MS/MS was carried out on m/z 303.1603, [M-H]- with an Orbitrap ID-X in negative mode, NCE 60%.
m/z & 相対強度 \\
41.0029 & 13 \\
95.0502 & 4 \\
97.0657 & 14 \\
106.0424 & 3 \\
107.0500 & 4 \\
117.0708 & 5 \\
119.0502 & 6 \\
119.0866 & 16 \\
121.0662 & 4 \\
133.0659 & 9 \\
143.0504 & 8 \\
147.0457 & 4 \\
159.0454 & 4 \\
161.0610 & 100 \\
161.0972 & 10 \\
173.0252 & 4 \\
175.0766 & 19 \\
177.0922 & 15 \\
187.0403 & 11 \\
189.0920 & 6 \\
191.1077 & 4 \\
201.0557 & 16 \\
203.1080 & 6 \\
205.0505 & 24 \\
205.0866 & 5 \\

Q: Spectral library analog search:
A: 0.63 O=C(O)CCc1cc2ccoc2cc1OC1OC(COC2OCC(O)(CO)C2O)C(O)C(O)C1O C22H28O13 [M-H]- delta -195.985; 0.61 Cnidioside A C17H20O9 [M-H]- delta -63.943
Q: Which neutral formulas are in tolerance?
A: C18H24O4 (+0.4 ppm), C16H26F2OS (+1.1 ppm), C11H24N6O2S (-1.9 ppm), C13H24F4O3 (+4.7 ppm); 12 CHNOPSFCl formulas within 5 ppm
Q: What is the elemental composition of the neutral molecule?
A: C18H24O4
Q: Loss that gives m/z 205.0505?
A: C7H14
Q: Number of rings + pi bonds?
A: 7
Q: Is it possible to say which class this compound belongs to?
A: Benzoic acids and derivatives
Q: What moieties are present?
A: lactone; phenol; benzene ring
Q: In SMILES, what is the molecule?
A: CC=CCCC1Cc2cc(O)c(CCCC)c(O)c2C(=O)O1
Q: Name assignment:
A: (R)-7-butyl-6,8-dihydroxy-3-[(3E)-pent-3-en-1-yl]-3,4-dihydroisochromen-1-one
Q: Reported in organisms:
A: Crassocephalum crepidioides
